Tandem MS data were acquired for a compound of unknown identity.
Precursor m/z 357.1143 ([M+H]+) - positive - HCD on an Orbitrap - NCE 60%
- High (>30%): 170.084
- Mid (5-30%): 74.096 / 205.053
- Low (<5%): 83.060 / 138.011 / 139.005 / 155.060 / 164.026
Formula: C15H21ClN4O2S
Smiles: CCN(CC)S(=O)(=O)NC(c1ccc(Cl)cc1)c1nccn1C
